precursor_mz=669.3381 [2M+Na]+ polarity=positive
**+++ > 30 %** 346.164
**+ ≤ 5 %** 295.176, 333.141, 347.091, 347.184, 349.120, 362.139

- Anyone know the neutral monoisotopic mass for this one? 323.1746
- Candidate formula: C18H21N5O
- Parent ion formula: C36H42N10NaO2+
- Label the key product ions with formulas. 346.164 C18H21N5NaO+
- Instrument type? Bruker timsTOF Pro 2
- CE: 20 eV
- CCS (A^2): 241.6
